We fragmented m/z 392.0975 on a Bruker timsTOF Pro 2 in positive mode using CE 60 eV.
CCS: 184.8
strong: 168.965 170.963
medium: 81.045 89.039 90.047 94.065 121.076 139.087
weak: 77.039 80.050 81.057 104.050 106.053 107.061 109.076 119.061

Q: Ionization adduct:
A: [M+H]+
Q: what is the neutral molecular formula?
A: C18H22BrN3O2
Q: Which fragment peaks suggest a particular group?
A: 77.039 = phenyl
Q: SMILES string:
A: CC(C)n1cc(C2OCCC2C(=O)NCc2ccc(Br)cc2)cn1
Q: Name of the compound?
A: (2S,3S)-N-[(4-bromophenyl)methyl]-2-[1-(propan-2-yl)-1H-pyrazol-4-yl]oxolane-3-carboxamide
